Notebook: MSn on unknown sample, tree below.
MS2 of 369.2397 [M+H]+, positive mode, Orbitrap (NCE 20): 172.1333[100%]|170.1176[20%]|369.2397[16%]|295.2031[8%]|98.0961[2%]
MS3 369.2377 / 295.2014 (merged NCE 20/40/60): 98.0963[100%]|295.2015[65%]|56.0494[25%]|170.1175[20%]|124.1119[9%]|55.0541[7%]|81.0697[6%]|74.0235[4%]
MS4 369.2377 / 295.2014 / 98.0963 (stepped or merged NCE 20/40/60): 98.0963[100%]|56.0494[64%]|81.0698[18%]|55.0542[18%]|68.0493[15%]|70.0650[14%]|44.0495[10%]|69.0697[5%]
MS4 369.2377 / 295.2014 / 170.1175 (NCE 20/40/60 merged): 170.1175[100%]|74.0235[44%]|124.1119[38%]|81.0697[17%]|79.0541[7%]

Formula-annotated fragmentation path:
C19H33N2O5+, minus C3H6O2 gives C16H27N2O3+, minus C10H15NO3 gives C6H12N+
C19H33N2O5+, minus C3H6O2 gives C16H27N2O3+, minus C7H11NO gives C9H16NO2+
Elemental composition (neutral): C19H32N2O5. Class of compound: Carboxylic acids and derivatives / Amino acids, peptides, and analogues. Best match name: Perindopril. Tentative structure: CCCC(NC(C)C(=O)N1C(C(=O)O)CC2CCCCC21)C(=O)OCC.
